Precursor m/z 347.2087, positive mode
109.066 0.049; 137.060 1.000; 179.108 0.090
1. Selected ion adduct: [M+H]+
2. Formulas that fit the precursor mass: C17H31ClN2O3 (-2.6 ppm), C18H26N4O3 (+2.7 ppm), C13H26F4N4O2 (+6.5 ppm), C15H27F5N2O (-8.5 ppm); 27 CHNOPSFCl formulas within 10 ppm
3. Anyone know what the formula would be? C18H26N4O3
4. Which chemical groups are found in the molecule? alcohol, methoxy, tertiary amine, benzene ring, pyrrolidine
5. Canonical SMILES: COc1ccc(CN2CCC(O)(Cn3ccnn3)C2)c(OC(C)C)c1
6. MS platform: Bruker timsTOF Pro 2
7. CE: 40 eV
8. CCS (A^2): 182.6
